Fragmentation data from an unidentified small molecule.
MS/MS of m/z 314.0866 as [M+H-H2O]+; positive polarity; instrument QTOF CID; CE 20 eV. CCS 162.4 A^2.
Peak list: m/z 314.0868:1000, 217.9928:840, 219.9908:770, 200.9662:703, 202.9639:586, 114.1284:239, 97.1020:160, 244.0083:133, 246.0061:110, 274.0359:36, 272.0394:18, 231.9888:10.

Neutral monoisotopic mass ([M+H-H2O]+): 314.0866 + 17.0033 = 331.0899 Da
The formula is C13H22BrN3O2 (+1.1 ppm, RDBE 4).
Fragment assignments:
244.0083 C8H11BrN3O+, loss of C5H10
217.9928 C6H9BrN3O+, loss of C7H12
200.9662 C6H6BrN2O+, loss of C7H15N
114.1284 C7H16N+, loss of C6H5BrN2O
97.1020 C7H13+, loss of C6H8BrN3O
Annotation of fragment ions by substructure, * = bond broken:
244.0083 *c1n[nH]c(C(=O)NC(*)C(C)C)c1Br
217.9928 *NC(=O)c1[nH]nc(CC)c1Br
200.9662 *C(=O)c1[nH]nc(CC)c1Br
114.1284 *NC(C(C)C)C(*)(C)C
Compound: CCc1n[nH]c(C(=O)NC(C(C)C)C(C)(C)O)c1Br; Formula: C13H22BrN3O2
